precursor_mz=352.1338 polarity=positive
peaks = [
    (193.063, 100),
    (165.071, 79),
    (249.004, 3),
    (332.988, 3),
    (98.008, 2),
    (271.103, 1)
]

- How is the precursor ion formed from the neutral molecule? [M+H-NH3]+
- Possible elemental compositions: C24H20N2O2 (+1.6 ppm), C15H27Cl2FN4O (-4.1 ppm), C18H28ClF3S (-5.9 ppm), C20H16N8 (+8.9 ppm), C12H17F5N8 (+9.3 ppm); 80 CHNOPSFCl formulas within 10 ppm
- Provide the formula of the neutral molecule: C24H20N2O2
- State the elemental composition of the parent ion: C24H18NO2+
- Key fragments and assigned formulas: 193.063 C14H9O+; 165.071 C13H9+
- What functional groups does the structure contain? amide, benzene ring
- Elucidated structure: NC(=O)C1Cc2ccccc2CN1C(=O)c1ccc2c(c1)-c1ccccc1C2
- Instrument: Bruker timsTOF Pro 2
- Collision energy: 40 eV
- Collision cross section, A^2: 192.4
